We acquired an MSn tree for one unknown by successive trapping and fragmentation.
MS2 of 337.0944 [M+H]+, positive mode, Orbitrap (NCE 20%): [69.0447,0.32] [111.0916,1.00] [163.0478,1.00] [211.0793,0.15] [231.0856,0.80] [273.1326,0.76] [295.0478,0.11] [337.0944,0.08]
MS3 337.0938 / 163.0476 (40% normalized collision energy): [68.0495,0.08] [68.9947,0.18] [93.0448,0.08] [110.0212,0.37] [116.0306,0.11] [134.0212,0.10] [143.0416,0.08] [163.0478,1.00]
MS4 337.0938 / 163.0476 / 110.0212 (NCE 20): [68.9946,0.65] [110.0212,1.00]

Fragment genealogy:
C12H16F3N4O2S+, minus C6H10N2O2S gives C6H6F3N2+, minus C3H3N gives C3H3F3N+
Empirical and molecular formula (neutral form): C12H15F3N4O2S
Give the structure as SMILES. CC(C)n1ccnc1S(=O)(=O)Cc1cc(C(F)(F)F)nn1C
